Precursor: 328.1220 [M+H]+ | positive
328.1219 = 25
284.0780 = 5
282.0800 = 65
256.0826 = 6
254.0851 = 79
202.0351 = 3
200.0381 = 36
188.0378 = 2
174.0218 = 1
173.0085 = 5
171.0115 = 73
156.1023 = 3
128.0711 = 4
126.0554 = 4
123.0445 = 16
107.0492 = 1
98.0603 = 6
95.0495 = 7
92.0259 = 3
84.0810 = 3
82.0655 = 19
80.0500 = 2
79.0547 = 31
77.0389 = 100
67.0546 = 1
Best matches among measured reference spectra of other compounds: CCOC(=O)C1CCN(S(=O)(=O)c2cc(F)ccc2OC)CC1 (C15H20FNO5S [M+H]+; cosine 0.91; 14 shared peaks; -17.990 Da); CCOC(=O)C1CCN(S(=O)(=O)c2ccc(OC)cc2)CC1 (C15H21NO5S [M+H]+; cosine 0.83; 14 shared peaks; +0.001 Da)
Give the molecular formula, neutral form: C15H21NO5S
Label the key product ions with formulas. 282.0800 C13H16NO4S+, 254.0851 C12H16NO3S+, 200.0381 C8H10NO3S+, 171.0115 C7H7O3S+, 77.0389 C6H5+
Please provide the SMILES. CCOC(=O)C1CCN(S(=O)(=O)c2ccccc2OC)CC1
Exam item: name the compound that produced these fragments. ethyl 1-(2-methoxybenzenesulfonyl)piperidine-4-carboxylate
Instrument: Bruker timsTOF Pro 2
Collision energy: stepped 20/40/60 eV
CCS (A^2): 167.7
